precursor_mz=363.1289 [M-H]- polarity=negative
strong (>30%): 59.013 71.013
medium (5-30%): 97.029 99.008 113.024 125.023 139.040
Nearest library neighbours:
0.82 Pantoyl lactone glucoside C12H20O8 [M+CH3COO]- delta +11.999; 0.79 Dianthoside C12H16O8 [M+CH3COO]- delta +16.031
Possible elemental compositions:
C12H16N10O4 (+1.6 ppm), C15H24O10 (-2.1 ppm), C17H27ClFO3P (-2.4 ppm), C18H27Cl2FO2 (-2.8 ppm), C12H24F3N2O5P (-3.6 ppm); 49 CHNOPSFCl formulas within 5 ppm
Candidate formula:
C15H24O10
Structural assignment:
CC1(O)CC(O)C2(O)C=COC(OC3OC(CO)C(O)C(O)C3O)C12
Proposed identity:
Harpagide
Instrument:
Orbitrap ID-X
CE:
NCE 60
